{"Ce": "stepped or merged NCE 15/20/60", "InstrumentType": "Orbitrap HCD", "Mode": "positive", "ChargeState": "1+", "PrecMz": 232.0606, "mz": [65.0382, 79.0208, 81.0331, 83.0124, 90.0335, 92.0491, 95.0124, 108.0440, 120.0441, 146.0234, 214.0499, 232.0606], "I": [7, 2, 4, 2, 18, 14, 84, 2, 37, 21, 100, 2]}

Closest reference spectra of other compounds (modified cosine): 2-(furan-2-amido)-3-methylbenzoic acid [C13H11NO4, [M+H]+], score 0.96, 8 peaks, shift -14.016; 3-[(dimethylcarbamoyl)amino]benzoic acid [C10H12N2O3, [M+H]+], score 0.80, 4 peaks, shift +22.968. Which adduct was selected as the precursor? [M+H]+. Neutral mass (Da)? 231.0532. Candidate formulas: C12H9NO4 (+0.7 ppm), C5H15ClN3O3P (-2.7 ppm), C7H12F3NO2S (-3.3 ppm), C9H10FNO5 (-4.2 ppm), C7H10ClN5O2 (+4.4 ppm); 7 CHNOPSFCl formulas within 5 ppm. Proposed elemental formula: C12H9NO4. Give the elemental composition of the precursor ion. C12H10NO4+. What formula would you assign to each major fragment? 214.0499 C12H8NO3+, 120.0441 C7H6NO+, 95.0124 C5H3O2+. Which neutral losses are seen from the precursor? H2O (water) to 214.0499. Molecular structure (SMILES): c1(C(=O)O)ccccc1NC(=O)c1ccco1. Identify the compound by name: 2-(furan-2-amido)benzoic acid.
